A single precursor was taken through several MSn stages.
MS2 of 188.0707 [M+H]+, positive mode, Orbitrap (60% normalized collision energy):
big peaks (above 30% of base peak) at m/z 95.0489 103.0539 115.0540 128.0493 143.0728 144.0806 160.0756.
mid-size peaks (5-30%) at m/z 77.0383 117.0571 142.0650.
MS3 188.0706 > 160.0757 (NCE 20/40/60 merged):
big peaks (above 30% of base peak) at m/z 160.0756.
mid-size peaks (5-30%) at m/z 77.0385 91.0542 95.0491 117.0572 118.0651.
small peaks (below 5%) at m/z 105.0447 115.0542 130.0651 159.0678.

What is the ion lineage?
C11H10NO2+ -(CO)-> C10H10NO+
1. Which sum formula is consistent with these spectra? C11H9NO2
2. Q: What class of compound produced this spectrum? Organoheterocyclic compounds > Quinolines and derivatives
3. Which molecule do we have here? 2-methylquinoline-4-carboxylic acid
4. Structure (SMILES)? Cc1cc(C(=O)O)c2ccccc2n1
